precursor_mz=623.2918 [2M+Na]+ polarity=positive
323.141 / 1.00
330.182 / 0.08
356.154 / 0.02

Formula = C14H24N2O3S
Rdbe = 4
Instrument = Bruker timsTOF Pro 2
Collision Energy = 20 eV
Ccs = 242.9
